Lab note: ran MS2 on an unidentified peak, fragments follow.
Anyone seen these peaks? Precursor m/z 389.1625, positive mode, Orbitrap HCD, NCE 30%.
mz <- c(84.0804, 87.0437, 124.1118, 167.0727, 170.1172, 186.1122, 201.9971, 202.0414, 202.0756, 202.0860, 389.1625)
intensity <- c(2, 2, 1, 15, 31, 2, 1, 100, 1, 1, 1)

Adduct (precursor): [M+H]+
Molecular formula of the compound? C21H25ClN2O3
Rings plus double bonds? 10
Structure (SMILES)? O=C(O)CCCN1CCC(OC(c2ccc(Cl)cc2)c2ccccn2)CC1
Compound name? Bepotastine
